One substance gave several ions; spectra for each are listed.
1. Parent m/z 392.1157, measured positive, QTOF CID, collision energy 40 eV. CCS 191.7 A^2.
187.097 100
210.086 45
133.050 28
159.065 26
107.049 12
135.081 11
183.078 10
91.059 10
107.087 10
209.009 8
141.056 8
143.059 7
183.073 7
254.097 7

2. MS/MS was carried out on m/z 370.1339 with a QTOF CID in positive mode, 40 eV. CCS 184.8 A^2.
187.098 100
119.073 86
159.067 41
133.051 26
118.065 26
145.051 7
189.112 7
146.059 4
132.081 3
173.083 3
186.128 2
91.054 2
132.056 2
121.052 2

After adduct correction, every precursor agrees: 369.1265 from 392.1157 as [M+Na]+, 369.1266 from 370.1339 as [M+H]+.
- State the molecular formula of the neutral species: C18H19N5O2S
- Determine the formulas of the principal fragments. from the [M+Na]+ precursor, 187.097 C10H11N4+, 133.050 C6H5N4+, 107.087 C8H11+, 91.059 C4H11S+
- Library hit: 6-[3-(2,3-dihydro-1H-indole-1-sulfonyl)piperidin-1-yl]pyridazine-3-carbonitrile
- Enter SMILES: N#Cc1ccc(N2CCCC(S(=O)(=O)N3CCc4ccccc43)C2)nn1
